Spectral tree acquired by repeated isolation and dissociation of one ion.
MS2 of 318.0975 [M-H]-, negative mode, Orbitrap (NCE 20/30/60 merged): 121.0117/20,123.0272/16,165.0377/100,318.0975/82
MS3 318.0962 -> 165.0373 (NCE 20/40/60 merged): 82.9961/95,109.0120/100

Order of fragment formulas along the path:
C17H17FNO2S- -(C8H8FNO)-> C9H9OS-
FORMULA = C17H18FNO2S
SMILES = O=C(NCc1ccc(F)cc1)C1(c2cccs2)CCOCC1
